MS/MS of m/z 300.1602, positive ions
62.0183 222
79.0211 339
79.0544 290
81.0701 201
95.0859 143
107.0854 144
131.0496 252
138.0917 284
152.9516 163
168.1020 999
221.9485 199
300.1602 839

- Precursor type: [M+H-H2O]+
- From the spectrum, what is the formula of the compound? C18H23NO4
- Fragment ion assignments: 168.1020 C9H14NO2+, 138.0917 C8H12NO+, 131.0496 C9H7O+, 81.0701 C6H9+, 79.0544 C6H7+
- Structure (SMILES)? C(CC(=O)N1CCC2(CCOCC2)C1)(C(=O)O)c1ccccc1
- Instrument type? Orbitrap ID-X
- Energy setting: merged NCE 20/30/60
